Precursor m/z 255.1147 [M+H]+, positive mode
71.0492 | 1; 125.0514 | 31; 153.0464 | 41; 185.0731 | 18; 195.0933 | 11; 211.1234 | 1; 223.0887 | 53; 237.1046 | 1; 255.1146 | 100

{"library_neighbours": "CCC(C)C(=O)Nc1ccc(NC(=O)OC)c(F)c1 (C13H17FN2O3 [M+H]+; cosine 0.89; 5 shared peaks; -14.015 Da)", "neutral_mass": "254.1067", "formula": "C12H15FN2O3", "fragments": "223.0887 C11H12FN2O2+, 153.0464 C7H6FN2O+, 125.0514 C6H6FN2+", "smiles": "COC(=O)Nc1ccc(NC(=O)C(C)C)cc1F", "instrument": "Bruker timsTOF Pro 2", "collision_energy": "20 eV", "ccs": "158.7"}
